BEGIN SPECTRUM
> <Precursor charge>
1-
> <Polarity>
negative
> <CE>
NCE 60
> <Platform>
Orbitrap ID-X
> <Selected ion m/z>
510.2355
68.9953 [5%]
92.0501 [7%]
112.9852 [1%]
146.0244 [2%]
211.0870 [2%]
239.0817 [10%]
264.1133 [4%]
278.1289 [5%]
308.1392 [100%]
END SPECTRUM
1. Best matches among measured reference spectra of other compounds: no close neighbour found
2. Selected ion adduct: [M+HCOO]-
3. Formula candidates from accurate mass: C25H31N5O4 (-0.7 ppm), C22H40FNO4S2 (-2.1 ppm), C17H36Cl2F3N7 (+2.5 ppm); 63 CHNOPSFCl formulas within 5 ppm
4. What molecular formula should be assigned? C25H31N5O4
5. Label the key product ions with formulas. 308.1392 C18H18N3O2-; 239.0817 C14H11N2O2-; 92.0501 C6H6N-
6. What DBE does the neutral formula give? 13
7. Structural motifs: ketone, tertiary amine, urea, benzene ring, pyridine, morpholine
8. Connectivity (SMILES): O=C(NCCN1CCOCC1)Nc1ccc(C(=O)C=Cc2cccc(N3CCOCC3)n2)cc1
